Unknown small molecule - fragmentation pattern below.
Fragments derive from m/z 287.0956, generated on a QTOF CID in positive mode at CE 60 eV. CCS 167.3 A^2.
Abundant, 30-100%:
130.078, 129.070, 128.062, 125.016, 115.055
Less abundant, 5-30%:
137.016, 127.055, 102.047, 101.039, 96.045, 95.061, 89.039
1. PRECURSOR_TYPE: [M+H]+
2. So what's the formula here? C16H15ClN2O
3. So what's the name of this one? 1-(2-chlorophenyl)-N-(pyridin-4-yl)cyclobutane-1-carboxamide
4. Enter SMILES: O=C(Nc1ccncc1)C1(c2ccccc2Cl)CCC1
